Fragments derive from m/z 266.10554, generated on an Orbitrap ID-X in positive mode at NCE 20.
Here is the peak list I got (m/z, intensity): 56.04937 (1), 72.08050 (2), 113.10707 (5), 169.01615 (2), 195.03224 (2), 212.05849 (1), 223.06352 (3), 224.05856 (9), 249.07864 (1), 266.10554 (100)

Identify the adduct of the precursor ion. [M+H]+
Annotate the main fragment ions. 224.05856 C10H11ClN3O+; 113.10707 C6H13N2+
Which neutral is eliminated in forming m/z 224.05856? C3H6
What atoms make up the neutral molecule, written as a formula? C13H16ClN3O
Compound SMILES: CC1CCN(c2nc3cc(Cl)ccc3o2)CCN1
